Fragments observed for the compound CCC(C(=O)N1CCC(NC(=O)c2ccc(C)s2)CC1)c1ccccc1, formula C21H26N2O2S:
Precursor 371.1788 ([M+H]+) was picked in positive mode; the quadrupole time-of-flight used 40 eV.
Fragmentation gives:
- 84.0820 14 = C5H10N+
- 91.0553 82 = C7H7+
- 97.0116 2 = C5H5S+
- 119.0865 18 = C9H11+
- 125.0064 100 = C6H5OS+
- 208.0794 3 = C11H14NOS+
- 225.1066 16 = C11H17N2OS+
CCS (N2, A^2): 192.3
